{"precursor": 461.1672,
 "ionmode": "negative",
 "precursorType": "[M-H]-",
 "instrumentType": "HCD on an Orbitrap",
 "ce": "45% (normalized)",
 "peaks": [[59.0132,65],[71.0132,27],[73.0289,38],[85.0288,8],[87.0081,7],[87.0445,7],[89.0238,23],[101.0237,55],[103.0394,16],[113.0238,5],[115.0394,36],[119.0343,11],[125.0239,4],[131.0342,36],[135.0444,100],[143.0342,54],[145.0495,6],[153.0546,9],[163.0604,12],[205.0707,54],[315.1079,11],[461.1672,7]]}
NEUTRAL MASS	462.1737
PRECURSOR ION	C20H29O12-
FRAGMENTS	135.0444 C8H7O2-; 101.0237 C4H5O3-; 59.0132 C2H3O2-
DIAGNOSTIC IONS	59.0132 = acetate or sugar cross-ring ion
FORMULA	C20H30O12
CLASS	Organic oxygen compounds / Organooxygen compounds
GROUPS	phenol, alcohol, glycoside, benzene ring
SMILES	CC1OC(OCC2OC(OCCc3ccc(O)c(O)c3)C(O)C(O)C2O)C(O)C(O)C1O
NAME	Forsythoside E
